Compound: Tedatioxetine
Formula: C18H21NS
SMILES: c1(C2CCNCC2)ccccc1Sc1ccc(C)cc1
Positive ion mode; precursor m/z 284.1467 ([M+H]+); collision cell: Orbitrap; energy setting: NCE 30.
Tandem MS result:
> 30 %: m/z 267.1206, 284.1473
5–30 %: m/z 84.0808, 91.0543, 115.0543, 116.0621, 123.0263, 143.0856, 144.0935, 147.0263, 163.0576, 211.0579, 239.0893, 255.1204
≤ 5 %: m/z 56.0495, 105.0699, 129.0698, 175.0578, 225.0740
